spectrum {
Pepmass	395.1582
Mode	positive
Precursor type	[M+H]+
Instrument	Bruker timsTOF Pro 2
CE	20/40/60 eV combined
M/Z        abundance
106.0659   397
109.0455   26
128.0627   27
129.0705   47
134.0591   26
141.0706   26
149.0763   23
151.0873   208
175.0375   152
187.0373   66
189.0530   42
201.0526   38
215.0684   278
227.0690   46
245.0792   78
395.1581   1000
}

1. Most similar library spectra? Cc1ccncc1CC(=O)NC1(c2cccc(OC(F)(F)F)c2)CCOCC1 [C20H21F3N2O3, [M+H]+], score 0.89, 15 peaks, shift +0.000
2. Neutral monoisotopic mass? 394.1504
3. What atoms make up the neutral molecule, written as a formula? C20H21F3N2O3
4. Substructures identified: amide; benzene ring; pyridine; trifluoromethyl
5. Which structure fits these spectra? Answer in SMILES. FC(F)(F)Oc1cccc(C2(NC(=O)CCc3ccncc3)CCOCC2)c1
6. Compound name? 3-(pyridin-4-yl)-N-{4-[3-(trifluoromethoxy)phenyl]oxan-4-yl}propanamide
